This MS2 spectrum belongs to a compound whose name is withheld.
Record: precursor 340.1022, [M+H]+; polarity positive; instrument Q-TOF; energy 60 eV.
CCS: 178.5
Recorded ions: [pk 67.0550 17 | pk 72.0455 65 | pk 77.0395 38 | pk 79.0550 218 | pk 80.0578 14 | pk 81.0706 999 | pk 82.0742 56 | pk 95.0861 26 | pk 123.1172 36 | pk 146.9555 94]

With [M+H]+ as the ion type, we get M = 340.1022 - 1.0073 = 339.0949.
Allowing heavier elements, C15H22BrN3O fits at +0.9 ppm (RDBE 6).
Main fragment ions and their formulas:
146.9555 C3H4BrN2+, loss of C12H19NO
123.1172 C9H15+, loss of C6H8BrN3O
81.0706 C6H9+, loss of C9H14BrN3O
79.0550 C6H7+, loss of C9H16BrN3O
72.0455 C3H6NO+, loss of C12H17BrN2
Possible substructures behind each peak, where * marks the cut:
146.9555 *n1cc(Br)cn1
123.1172 *C(C)C1CC2CCC1C2
81.0706 *CC1CCC(*)C1
79.0550 *CC1CCC(*)C1
It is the C15H22BrN3O compound drawn as CC(NC(=O)CCn1cc(Br)cn1)C1CC2CCC1C2.
